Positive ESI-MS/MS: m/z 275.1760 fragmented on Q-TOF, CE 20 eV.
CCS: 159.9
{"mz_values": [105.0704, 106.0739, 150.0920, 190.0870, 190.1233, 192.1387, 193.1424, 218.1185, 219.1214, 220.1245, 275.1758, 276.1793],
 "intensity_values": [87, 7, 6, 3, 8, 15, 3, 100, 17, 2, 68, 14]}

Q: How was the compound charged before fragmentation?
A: [M+H]+
Q: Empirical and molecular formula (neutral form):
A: C16H22N2O2
Q: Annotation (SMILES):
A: O1CCC(N(CCc2ccccc2)C(=O)NC2CC2)C1
